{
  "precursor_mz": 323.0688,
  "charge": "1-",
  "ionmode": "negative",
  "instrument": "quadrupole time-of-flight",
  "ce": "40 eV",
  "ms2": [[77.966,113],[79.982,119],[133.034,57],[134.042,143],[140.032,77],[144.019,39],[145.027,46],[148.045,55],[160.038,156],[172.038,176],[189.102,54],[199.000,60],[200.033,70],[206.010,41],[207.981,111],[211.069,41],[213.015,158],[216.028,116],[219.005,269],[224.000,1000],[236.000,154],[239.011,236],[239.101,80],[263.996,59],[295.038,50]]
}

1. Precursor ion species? [M-H]-
2. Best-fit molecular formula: C12H15F3N2O3S
3. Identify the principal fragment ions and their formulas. 239.011 C7H6F3N2O2S-, 224.000 C7H5F3NO2S-, 219.005 C7H5F2N2O2S-
4. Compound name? 4-{[(1-hydroxycyclobutyl)methyl]amino}-3-(trifluoromethyl)benzene-1-sulfonamide
5. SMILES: C1CCC1(O)CNc1ccc(S(N)(=O)=O)cc1C(F)(F)F
